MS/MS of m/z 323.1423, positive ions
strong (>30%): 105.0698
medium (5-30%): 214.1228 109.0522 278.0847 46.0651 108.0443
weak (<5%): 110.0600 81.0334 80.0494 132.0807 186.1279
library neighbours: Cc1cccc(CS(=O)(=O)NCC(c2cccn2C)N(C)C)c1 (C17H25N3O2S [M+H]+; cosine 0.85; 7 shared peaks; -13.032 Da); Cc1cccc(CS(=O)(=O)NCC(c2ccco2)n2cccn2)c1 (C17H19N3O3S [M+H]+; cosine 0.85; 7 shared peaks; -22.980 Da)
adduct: [M+H]+
candidate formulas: C16H22N2O3S (-0.3 ppm), C19H18F4 (+1.7 ppm), C16H19F5O (-1.8 ppm), C10H23N6O2PS (+2.9 ppm), C16H20ClFN4 (-3.2 ppm); 21 CHNOPSFCl formulas within 5 ppm
formula: C16H22N2O3S
smiles: CN(C)C(CNS(=O)(=O)CCc1ccccc1)c1ccco1
instrument: Orbitrap ID-X
collision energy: 30% (normalized)
